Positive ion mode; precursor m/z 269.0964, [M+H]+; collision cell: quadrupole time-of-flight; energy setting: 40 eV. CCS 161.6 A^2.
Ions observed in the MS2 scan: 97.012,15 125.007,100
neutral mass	268.0882
candidate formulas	C12H16N2O3S (+3.6 ppm), C8H16N2O8 (-5.8 ppm), C11H19Cl2FN2 (-6.7 ppm), C9H14F2N2O5 (+7.6 ppm); 29 CHNOPSFCl formulas within 10 ppm
formula	C12H16N2O3S
fragments	125.007 C6H5OS+; 97.012 C5H5S+
smiles	Cc1cscc1C(=O)N1CCN(C(=O)CO)CC1
